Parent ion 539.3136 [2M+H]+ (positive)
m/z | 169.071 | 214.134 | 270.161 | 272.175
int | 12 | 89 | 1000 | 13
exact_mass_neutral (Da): 269.1528. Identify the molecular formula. C16H19N3O. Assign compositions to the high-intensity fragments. 270.161 C16H20N3O+; 214.134 C13H16N3+. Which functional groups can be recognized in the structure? amide; benzene ring; imidazole. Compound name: N-(3-{5H,6H,7H,8H-imidazo[1,2-a]pyridin-2-yl}phenyl)propanamide. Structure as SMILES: CCC(=O)Nc1cccc(-c2cn3c(n2)CCCC3)c1. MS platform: Bruker timsTOF Pro 2. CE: 60 eV. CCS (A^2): 224.8.
